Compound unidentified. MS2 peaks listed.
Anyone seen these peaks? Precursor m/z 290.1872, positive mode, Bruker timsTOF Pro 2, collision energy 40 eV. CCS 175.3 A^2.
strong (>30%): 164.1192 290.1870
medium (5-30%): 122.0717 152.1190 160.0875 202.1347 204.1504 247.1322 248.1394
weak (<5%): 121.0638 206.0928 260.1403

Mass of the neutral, [M+H]+ basis: 290.1872 - 1.0073 = 289.1799 Da
At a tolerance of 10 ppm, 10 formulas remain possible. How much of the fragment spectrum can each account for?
C16H23N3O2 +3.1 ppm, 100%
C9H20FN9O +8.4 ppm, 71%
C11H21F2N7 -9.4 ppm, 60%
Of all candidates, C16H23N3O2 explains the product ions best (+3.1 ppm, RDBE 7).
Annotated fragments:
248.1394 C13H18N3O2+, loss of propene (C3H6)
247.1322 C13H17N3O2+, loss of C3H7
204.1504 C12H18N3+, loss of C4H6O2
202.1347 C12H16N3+, loss of C4H8O2
164.1192 C9H14N3+, loss of C7H10O2
152.1190 C8H14N3+, loss of C8H10O2
122.0717 C6H8N3+, loss of C10H16O2
Rough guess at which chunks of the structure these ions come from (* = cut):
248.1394 *C1CN(c2cc(CCCC)ncn2)CC1C(=O)O
204.1504 *C1CN(c2cc(CCCC)ncn2)CC1*
152.1190 *N(*)c1cc(CCCC)ncn1
Solution: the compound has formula C16H23N3O2 and SMILES CCCCc1cc(N2CC(C(=O)O)C(C3CC3)C2)ncn1.
